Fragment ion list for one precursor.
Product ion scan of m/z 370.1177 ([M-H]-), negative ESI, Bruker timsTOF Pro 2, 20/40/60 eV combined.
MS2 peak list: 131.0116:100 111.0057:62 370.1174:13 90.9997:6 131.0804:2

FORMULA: C20H16F3N3O
SMILES: Cc1c(C2CC2)nn(-c2ccccc2)c1NC(=O)c1c(F)cc(F)cc1F
